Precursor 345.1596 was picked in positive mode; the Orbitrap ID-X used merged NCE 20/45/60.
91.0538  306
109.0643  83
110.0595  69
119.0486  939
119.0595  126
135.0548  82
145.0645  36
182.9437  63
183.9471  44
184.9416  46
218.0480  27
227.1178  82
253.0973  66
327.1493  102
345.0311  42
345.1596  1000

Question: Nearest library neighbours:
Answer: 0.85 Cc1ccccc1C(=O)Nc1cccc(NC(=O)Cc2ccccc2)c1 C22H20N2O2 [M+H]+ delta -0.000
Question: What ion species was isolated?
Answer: [M+H]+
Question: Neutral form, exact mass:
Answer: 344.1525
Question: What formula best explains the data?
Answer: C22H20N2O2
Question: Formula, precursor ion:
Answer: C22H21N2O2+
Question: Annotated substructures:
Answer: amide; benzene ring
Question: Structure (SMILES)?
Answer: N(C(=O)Cc1ccccc1)c1cccc(C(=O)Nc2ccc(C)cc2)c1
